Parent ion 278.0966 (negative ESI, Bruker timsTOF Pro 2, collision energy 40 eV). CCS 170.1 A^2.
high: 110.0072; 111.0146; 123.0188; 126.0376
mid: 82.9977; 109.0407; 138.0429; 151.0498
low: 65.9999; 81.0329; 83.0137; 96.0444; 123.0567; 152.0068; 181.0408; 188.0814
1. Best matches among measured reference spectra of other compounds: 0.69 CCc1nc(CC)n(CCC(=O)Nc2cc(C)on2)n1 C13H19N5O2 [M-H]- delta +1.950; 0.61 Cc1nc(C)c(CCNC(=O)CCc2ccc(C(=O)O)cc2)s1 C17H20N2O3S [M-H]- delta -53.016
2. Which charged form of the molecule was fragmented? [M-H]-
3. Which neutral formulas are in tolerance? C13H17N3O2S (-1.0 ppm), C21H13N (-3.3 ppm), C10H15F6NO (-6.8 ppm); 26 CHNOPSFCl formulas within 10 ppm
4. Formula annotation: C13H17N3O2S
5. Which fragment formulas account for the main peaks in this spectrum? 151.0498 C7H7N2O2-, 138.0429 C6H6N2O2-, 126.0376 C6H8NS-, 123.0188 C5H3N2O2-, 111.0146 C5H5NS-, 110.0072 C5H4NS-, 109.0407 C5H5N2O-, 82.9977 C4H3S-
6. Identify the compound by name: 3,5-dimethyl-N-{[4-(propan-2-yl)-1,3-thiazol-2-yl]methyl}-1,2-oxazole-4-carboxamide
7. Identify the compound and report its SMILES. Cc1noc(C)c1C(=O)NCc1nc(C(C)C)cs1
